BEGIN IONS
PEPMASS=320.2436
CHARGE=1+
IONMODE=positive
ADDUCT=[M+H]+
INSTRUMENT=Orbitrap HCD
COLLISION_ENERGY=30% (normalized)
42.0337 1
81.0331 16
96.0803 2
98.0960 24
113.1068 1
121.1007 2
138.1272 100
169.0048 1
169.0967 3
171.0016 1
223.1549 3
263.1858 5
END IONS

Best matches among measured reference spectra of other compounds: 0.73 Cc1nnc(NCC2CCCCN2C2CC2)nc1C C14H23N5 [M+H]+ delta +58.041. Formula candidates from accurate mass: C17H37NS2 (-1.3 ppm), C16H33NO5 (+1.4 ppm), C17H29N5O (-2.8 ppm). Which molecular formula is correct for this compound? C17H29N5O. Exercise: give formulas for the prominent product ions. 263.1858 C14H23N4O+, 138.1272 C9H16N+, 98.0960 C6H12N+. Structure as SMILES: CC1(C)CC(=NNC(=O)c2cc(C(C)(C)C)[nH]n2)CC(C)(C)N1. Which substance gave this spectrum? 3-tert-butyl-N'-(2,2,6,6-tetramethyl-4-piperidinylidene)-1H-pyrazole-5-carbohydrazide.
